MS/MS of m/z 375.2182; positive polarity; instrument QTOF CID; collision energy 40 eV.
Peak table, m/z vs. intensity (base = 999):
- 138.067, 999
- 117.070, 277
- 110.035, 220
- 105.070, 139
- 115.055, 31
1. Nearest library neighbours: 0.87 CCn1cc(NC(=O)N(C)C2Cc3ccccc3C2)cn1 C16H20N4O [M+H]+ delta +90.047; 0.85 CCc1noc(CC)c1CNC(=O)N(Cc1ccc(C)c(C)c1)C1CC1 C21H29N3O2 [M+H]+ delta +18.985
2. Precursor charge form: [M+H]+
3. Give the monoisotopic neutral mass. 374.2107
4. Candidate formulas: C15H28ClFN8 (-0.1 ppm), C23H26N4O (+0.7 ppm), C12H32Cl2N8O (+8.8 ppm); 52 CHNOPSFCl formulas within 10 ppm
5. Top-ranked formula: C23H26N4O
6. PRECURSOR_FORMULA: C23H27N4O+
7. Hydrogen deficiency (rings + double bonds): 13
8. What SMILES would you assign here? CCn1cc(NC(=O)N(Cc2ccc(C)cc2)C2CCc3ccccc32)cn1
